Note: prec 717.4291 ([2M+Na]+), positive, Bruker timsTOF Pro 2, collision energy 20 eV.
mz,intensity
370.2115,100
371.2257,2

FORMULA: C19H29N3O3
